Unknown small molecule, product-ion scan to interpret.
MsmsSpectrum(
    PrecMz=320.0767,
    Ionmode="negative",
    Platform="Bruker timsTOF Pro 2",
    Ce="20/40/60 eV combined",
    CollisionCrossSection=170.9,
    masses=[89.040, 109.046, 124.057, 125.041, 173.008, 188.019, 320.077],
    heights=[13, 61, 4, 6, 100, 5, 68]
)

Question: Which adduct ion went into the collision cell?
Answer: [M-H]-
Question: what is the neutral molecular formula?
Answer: C16H16FNO3S
Question: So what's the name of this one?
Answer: 3-fluoro-N-(2-hydroxy-2,3-dihydro-1H-inden-1-yl)-5-methylbenzene-1-sulfonamide
Question: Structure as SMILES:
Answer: Cc1cc(F)cc(S(=O)(=O)NC2c3ccccc3CC2O)c1
